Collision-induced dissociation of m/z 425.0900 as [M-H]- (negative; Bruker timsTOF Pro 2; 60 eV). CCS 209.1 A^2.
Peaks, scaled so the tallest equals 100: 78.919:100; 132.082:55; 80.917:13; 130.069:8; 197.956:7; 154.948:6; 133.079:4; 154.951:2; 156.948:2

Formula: C22H23BrN2O2. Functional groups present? amide, benzene ring, piperidine, aryl bromide. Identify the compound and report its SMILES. O=C(Nc1ccc2c(c1)CCC2)C1CCN(C(=O)c2ccc(Br)cc2)CC1.
